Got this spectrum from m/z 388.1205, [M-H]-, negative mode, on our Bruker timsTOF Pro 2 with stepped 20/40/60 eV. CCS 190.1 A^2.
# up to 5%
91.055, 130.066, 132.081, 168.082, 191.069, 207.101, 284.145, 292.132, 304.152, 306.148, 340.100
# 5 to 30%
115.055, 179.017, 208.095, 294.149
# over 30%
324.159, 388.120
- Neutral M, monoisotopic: 389.1272
- Which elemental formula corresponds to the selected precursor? C18H21F3NO3S-
- What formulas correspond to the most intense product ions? 324.159 C18H21F3NO-, 208.095 C9H13F3NO-, 115.055 C9H7-
- Label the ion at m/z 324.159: C18H21F3NO-
- Which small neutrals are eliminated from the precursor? O2S (sulfur dioxide) to 324.159
- What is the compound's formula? C18H22F3NO3S
- What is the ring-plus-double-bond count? 7
- Detected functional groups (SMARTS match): amide; benzene ring; trifluoromethyl
- Structure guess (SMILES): O=C(CC1CCC(C(F)(F)F)CC1)NC1CS(=O)(=O)Cc2ccccc21
